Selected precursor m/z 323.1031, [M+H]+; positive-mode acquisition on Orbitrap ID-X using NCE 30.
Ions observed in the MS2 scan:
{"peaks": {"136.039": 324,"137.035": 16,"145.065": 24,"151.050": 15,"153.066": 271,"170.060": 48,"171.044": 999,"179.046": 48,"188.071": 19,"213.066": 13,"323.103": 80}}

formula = C18H14N2O4
fragments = 179.046 C8H7N2O3+; 171.044 C11H7O2+; 170.060 C11H8NO+; 153.066 C7H9N2O2+; 136.039 C7H6NO2+
rdbe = 13
class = Naphthalenes / Naphthalenecarboxylic acids and derivatives
smiles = O=C(NN=Cc1ccc(O)c(O)c1)c1cc2ccccc2cc1O
name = Dynasore
